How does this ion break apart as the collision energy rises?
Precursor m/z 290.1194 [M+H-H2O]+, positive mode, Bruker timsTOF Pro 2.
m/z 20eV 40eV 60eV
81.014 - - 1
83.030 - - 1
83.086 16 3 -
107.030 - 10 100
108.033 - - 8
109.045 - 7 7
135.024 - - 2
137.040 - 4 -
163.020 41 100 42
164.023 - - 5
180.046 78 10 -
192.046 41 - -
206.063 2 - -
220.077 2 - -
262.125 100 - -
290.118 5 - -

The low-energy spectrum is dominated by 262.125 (C15H17FNO2+), the high-energy spectrum by 107.030 (C7H4F+).
{"fragments": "262.125 C15H17FNO2+; 192.046 C10H7FNO2+; 180.046 C9H7FNO2+; 163.020 C9H4FO2+; 107.030 C7H4F+; 83.086 C6H11+", "formula": "C16H18FNO4", "smiles": "c12oc(C(=O)NCC(CC)(CC)C(=O)O)cc1cccc2F"}
